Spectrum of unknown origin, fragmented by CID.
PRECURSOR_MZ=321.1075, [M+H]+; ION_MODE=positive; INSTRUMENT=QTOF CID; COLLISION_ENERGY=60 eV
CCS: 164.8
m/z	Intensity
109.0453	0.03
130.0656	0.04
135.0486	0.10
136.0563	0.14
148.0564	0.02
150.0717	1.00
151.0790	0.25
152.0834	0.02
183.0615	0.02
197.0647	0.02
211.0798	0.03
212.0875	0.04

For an [M+H]+ ion, the uncharged species has mass 321.1075 - 1.0073 = 320.1002 Da.
Accurate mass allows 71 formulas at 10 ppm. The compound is C16H17FN2O2S (+2.3 ppm, 9 rings plus double bonds).
Fragment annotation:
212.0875 C14H11FN+, loss of C2H7NO2S
150.0717 C9H9FN+, loss of C7H9NO2S
136.0563 C8H7FN+, loss of C8H11NO2S
130.0656 C9H8N+, loss of C7H10FNO2S
109.0453 C7H6F+, loss of C9H12N2O2S; fluorobenzyl
Structural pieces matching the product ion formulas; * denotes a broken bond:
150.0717 *N1CCCc2cc(F)ccc21
130.0656 *c1ccc2c(c1)CCCN2*
109.0453 *Cc1cc(F)ccc1*
Answer: 2-[(6-fluoro-1,2,3,4-tetrahydroquinolin-1-yl)methyl]benzene-1-sulfonamide; C16H17FN2O2S; NS(=O)(=O)c1ccccc1CN1CCCc2cc(F)ccc21
Caveat: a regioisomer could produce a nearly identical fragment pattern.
